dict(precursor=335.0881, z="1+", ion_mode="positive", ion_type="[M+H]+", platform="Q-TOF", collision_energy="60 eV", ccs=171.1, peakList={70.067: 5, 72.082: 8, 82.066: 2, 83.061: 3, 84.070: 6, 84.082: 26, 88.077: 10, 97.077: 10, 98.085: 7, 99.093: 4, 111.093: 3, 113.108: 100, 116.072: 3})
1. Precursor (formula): C13H17F2N2O4S+
2. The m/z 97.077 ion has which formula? C5H9N2+
3. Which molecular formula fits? C13H16F2N2O4S
4. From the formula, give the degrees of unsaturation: 6
5. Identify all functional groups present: carboxylic acid; tertiary amine; sulfonamide; benzene ring; piperazine; aryl fluoride
6. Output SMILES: CC(C(=O)O)N1CCN(S(=O)(=O)c2c(F)cccc2F)CC1
7. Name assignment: 2-[4-(2,6-difluorobenzenesulfonyl)piperazin-1-yl]propanoic acid
